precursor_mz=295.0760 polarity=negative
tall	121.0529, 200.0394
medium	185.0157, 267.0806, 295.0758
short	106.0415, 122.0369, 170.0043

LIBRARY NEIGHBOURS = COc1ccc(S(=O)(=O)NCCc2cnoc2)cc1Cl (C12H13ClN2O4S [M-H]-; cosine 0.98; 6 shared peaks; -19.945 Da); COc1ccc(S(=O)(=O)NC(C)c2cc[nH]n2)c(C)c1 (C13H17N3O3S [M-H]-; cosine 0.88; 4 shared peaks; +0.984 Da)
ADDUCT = [M-H]-
CANDIDATE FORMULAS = C11H10F2N6O2 (-0.2 ppm), C13H16N2O4S (+0.7 ppm), C10H14F6O3 (-4.9 ppm), C11H15F3N2O2S (+8.9 ppm); 49 CHNOPSFCl formulas within 10 ppm
FORMULA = C13H16N2O4S
FRAGMENTS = 267.0806 C12H15N2O3S-, 200.0394 C8H10NO3S-
NEUTRAL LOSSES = CO (carbon monoxide) to 267.0806
RDBE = 7
GROUPS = methoxy; sulfonamide; benzene ring
SMILES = COc1ccc(S(=O)(=O)NCCc2cnoc2)cc1C
INSTRUMENT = Bruker timsTOF Pro 2
COLLISION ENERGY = stepped 20/40/60 eV
CCS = 174.5
